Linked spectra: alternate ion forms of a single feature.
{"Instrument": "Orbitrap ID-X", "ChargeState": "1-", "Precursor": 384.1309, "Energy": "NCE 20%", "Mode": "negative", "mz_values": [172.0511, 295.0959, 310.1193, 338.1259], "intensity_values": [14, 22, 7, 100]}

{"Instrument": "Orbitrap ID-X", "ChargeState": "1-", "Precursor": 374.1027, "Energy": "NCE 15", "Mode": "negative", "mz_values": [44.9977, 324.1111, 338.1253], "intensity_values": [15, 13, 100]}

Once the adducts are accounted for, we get 339.1327 from 384.1309 as [M+HCOO]-, 339.1333 from 374.1027 as [M+Cl]-.
1. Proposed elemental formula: C17H17N5O3
2. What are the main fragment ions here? from the [M+HCOO]- precursor, 338.1259 C17H16N5O3-
3. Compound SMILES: COc1cccc(C(=O)Nc2ccc(C)c(-n3cnnn3)c2)c1OC
